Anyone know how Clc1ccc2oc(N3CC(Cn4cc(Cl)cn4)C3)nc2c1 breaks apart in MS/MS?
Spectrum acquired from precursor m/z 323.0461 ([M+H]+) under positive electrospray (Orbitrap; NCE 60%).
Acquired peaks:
Mass	Height
92.049	4
115.006	18
119.060	5
126.994	6
128.026	4
133.016	5
139.006	3
154.005	6
155.037	21
169.016	3
181.016	100
185.071	3
186.079	3
192.021	3
204.021	3
221.048	35
